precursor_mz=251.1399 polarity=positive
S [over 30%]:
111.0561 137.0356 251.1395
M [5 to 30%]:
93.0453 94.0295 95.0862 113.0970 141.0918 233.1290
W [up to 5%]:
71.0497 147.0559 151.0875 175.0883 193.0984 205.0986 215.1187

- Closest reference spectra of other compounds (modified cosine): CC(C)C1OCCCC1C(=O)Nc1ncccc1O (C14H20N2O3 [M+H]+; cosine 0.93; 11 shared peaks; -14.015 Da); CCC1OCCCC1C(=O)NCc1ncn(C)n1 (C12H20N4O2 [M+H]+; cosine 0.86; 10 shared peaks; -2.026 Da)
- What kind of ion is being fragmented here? [M+H]+
- What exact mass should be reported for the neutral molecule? 250.1317
- Best-fit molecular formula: C13H18N2O3
- Main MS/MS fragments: 233.1290 C13H17N2O2+, 141.0918 C8H13O2+, 137.0356 C6H5N2O2+, 113.0970 C7H13O+, 111.0561 C5H7N2O+, 95.0862 C7H11+, 94.0295 C5H4NO+, 93.0453 C5H5N2+
- What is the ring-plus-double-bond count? 6
- What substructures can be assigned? amide, pyridine
- Give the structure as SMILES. c1cnc(NC(=O)C2CCCOC2CC)c(O)c1
- MS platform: Bruker timsTOF Pro 2
- Collision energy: stepped 20/40/60 eV
